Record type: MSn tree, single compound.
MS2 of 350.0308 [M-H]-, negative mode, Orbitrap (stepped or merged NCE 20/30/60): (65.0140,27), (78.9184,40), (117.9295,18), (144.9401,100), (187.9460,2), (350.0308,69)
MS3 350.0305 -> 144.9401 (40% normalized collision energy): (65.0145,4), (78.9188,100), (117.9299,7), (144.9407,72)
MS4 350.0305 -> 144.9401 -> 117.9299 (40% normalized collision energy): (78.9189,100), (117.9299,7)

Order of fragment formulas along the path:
C15H14BrFN3O- -(C12H12FNO)-> C3H2BrN2- -(CHN)-> C2HBrN-
{"formula": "C15H15BrFN3O", "smiles": "O=C(c1[nH]ncc1Br)N1CCCC1Cc1cccc(F)c1"}
